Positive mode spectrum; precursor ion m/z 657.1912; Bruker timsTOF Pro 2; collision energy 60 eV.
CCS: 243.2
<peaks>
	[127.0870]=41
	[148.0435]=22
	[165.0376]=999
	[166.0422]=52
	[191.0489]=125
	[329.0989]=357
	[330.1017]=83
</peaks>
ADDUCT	[2M+H]+
NEUTRAL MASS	328.0915
FORMULA	C14H20N2O3S2
SMILES	NS(=O)(=O)CC1CCN(C(=O)c2csc3c2CCCC3)C1
